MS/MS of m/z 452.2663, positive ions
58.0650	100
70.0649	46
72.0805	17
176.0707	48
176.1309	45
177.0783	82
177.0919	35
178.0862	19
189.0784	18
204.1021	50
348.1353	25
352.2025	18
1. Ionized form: [M+H]+
2. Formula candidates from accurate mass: C13H36F2N9O4P (-1.3 ppm), C16H35FN9O3P (+1.3 ppm), C25H33N5O3 (+1.5 ppm), C15H31F6N9 (-3.6 ppm); 38 CHNOPSFCl formulas within 5 ppm
3. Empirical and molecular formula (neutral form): C25H33N5O3
4. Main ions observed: 204.1021 C12H14NO2+; 177.0783 C10H11NO2+; 58.0650 C3H8N+
5. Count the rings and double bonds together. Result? 12
6. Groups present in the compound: methoxy; tertiary amine; aniline nitrogen; urea; benzene ring; piperazine
7. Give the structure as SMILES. CNC(=O)N1N=C(c2ccc(N3CCN(C)CC3)cc2)c2cc(OC)c(OC)cc2CC1C
8. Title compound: (rac)-BAY1238097
9. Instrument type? Orbitrap ID-X
10. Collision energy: NCE 60
